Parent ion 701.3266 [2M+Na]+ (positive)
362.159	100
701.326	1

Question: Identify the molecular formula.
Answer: C17H25NO6
Question: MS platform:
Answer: Bruker timsTOF Pro 2
Question: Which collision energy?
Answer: stepped 20/40/60 eV
Question: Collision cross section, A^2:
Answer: 252.4
